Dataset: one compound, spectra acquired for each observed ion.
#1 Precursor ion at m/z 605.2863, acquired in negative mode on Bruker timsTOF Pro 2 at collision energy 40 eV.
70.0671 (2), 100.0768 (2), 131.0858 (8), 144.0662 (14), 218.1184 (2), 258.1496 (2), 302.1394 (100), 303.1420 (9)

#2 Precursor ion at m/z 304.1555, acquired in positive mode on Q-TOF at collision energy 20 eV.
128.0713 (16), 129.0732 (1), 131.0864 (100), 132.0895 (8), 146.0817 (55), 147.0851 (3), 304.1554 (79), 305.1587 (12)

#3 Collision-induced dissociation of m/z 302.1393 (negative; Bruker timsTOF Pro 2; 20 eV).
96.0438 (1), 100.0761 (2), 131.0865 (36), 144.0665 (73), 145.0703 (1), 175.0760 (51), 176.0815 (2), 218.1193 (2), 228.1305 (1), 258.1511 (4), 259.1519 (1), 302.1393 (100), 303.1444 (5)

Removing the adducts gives 303.1468 from 605.2863 as [2M-H]-, 303.1482 from 304.1555 as [M+H]+, 303.1466 from 302.1393 as [M-H]-.
Formula: C17H21NO4
Fragments: from the [M-H]- precursor, 258.1511 C16H20NO2-; 175.0760 C11H11O2-; 144.0665 C6H10NO3-; 131.0865 C10H11-
Smiles: O=C(O)CC1CN(C(=O)C2CCCc3ccccc32)CCO1
